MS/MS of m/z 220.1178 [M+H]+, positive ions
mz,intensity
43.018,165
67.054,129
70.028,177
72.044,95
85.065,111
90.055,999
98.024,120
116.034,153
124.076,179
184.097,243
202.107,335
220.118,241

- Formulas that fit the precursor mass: C9H17NO5 (-0.7 ppm), C5H13F4N5 (-0.8 ppm), C10H21NS2 (-4.6 ppm)
- Which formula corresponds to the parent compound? C9H17NO5
- Looking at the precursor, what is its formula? C9H18NO5+
- Major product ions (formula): 202.107 C9H16NO4+; 184.097 C9H14NO3+; 90.055 C3H8NO2+
- What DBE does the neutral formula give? 2
- Biosynthetic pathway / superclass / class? Amino acids and Peptides > Small peptides > Dipeptides
- Propose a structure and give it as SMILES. CC(C)(CO)C(O)C(=O)NCCC(=O)O
- What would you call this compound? pantothenic acid
- Producer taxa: Caenorhabditis elegans
- Instrument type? Orbitrap ID-X
- Which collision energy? NCE 20/30/60 merged
